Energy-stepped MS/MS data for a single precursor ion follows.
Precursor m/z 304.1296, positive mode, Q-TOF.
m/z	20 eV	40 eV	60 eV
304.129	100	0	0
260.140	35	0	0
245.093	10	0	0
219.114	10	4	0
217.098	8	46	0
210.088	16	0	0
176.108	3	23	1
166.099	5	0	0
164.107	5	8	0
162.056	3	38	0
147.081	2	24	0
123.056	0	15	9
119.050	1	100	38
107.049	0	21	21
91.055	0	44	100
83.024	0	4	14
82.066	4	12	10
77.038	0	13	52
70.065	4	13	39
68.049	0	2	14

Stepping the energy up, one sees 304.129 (C15H18N3O4+) lose its lead to 91.055 (C7H7+).
ADDUCT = [M+H]+
FRAGMENTS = 260.140 C14H18N3O2+; 210.088 C9H12N3O3+; 176.108 C11H14NO+; 162.056 C9H8NO2+; 147.081 C10H11O+; 119.050 C8H7O+; 107.049 C7H7O+; 91.055 C7H7+
FORMULA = C15H17N3O4
SMILES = Cc1nn(CC(=O)N2CCC(Oc3ccccc3)C2)c(=O)o1
